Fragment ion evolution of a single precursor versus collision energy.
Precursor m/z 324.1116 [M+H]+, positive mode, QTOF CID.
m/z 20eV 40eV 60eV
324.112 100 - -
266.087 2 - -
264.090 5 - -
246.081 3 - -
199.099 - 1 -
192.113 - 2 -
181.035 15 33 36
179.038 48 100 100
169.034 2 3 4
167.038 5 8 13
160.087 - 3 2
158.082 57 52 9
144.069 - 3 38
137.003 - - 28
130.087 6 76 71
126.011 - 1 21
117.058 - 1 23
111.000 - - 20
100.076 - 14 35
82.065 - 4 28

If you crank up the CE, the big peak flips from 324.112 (C15H19ClN3O3+) to 179.038 (C9H8ClN2+).
1. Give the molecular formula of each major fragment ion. 179.038 C9H8ClN2+; 167.038 C8H8ClN2+; 158.082 C7H12NO3+; 144.069 C9H8N2+; 130.087 C6H12NO2+; 100.076 C5H10NO+; 82.065 C5H8N+
2. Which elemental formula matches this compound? C15H18ClN3O3
3. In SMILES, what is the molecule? COC(=O)C1CC(O)CN1Cc1nc2cc(Cl)ccc2n1C
